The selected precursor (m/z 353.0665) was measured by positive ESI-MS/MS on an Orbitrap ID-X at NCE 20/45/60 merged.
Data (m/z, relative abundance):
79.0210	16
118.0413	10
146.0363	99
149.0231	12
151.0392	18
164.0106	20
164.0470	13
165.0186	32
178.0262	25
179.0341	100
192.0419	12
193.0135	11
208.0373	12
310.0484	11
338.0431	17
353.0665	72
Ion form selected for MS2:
[M+H]+
Predicted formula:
C19H12O7
Predicted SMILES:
COc1cc2cc(Oc3ccc4ccc(=O)oc4c3)c(=O)oc2cc1O
Which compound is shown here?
Daphnoretin
